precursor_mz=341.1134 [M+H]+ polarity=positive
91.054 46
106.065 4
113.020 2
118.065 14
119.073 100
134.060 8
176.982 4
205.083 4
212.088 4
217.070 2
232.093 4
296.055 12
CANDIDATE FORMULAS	C8H20ClF3N6OS (+0.4 ppm), C16H18F2N2O2S (+1.2 ppm), C21H15F3O (-4.0 ppm), C14H22ClFO6 (-8.1 ppm), C15H26Cl2O2S (+9.0 ppm); 89 CHNOPSFCl formulas within 10 ppm
FORMULA	C16H18F2N2O2S
PRECURSOR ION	C16H19F2N2O2S+
FRAGMENTS	119.073 C8H9N+; 118.065 C8H8N+; 91.054 C7H7+
DIAGNOSTIC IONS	91.054 = benzyl/tropylium
GROUPS	tertiary amine; aniline nitrogen; sulfonamide; benzene ring; aryl fluoride
SMILES	CN(C)Cc1ccc(C)c(NS(=O)(=O)c2cccc(F)c2F)c1
INSTRUMENT	Bruker timsTOF Pro 2
COLLISION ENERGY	40 eV
CCS	170.9
